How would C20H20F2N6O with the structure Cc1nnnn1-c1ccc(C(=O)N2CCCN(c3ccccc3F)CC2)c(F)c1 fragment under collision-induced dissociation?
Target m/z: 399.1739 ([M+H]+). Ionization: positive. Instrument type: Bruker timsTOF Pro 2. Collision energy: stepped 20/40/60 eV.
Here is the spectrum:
108.025 14 <C6H3FN+>
149.052 10
177.047 100 <C9H6FN2O+>
CCS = 197.6
